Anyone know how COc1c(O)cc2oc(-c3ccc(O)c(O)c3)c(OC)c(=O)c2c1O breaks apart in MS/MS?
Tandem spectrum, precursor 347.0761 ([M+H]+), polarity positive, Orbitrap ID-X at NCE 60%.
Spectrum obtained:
strong:
269.044 [C15H9O5+] 289.034 [C14H9O7+]
medium:
123.044 137.023 163.039 [C9H7O3+] 187.039 [C11H7O3+] 201.055 203.034 [C11H7O4+] 215.034 229.050 233.045 243.029 257.045 [C14H9O5+] 258.052 [C14H10O5+] 261.039 285.040 [C15H9O6+] 286.048 [C15H10O6+] 297.040 [C16H9O6+] 313.035 [C16H9O7+] 331.045 [C16H11O8+]
